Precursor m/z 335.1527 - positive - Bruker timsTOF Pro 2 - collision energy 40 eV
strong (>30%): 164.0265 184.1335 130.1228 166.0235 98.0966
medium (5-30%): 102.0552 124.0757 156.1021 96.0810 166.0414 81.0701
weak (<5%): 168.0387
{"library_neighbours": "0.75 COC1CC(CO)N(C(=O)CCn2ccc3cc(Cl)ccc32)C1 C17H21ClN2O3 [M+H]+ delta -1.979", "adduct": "[M+H]+", "neutral_mass": "334.1448", "formula": "C18H23ClN2O2", "groups": "amide; methoxy; benzene ring; indole; piperidine; aryl chloride", "smiles": "COCC1CCCN(C(=O)CCn2ccc3cc(Cl)ccc32)C1"}
